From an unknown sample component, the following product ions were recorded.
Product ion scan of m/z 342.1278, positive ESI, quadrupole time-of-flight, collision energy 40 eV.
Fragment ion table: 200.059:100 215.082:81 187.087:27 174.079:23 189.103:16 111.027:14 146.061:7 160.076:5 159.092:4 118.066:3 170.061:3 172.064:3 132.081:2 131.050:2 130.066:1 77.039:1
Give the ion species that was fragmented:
[M+H]+
Mass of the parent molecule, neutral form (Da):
341.1198
Q: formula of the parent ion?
C18H20N3O2S+
Fragment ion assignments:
215.082 C12H11N2O2+, 200.059 C11H8N2O2+, 189.103 C11H13N2O+, 187.087 C11H11N2O+, 174.079 C10H10N2O+
Composition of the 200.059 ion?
C11H8N2O2+
Precursor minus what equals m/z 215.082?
C6H9NS
Which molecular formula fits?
C18H19N3O2S
What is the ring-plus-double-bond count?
11
Functional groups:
amide, methoxy, benzene ring, thiophene, pyrazole
Resolved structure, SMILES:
COc1ccccc1-c1nn(C)cc1C(=O)NCCc1cccs1
Exam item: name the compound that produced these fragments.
3-(2-methoxyphenyl)-1-methyl-N-[2-(thiophen-2-yl)ethyl]-1H-pyrazole-4-carboxamide
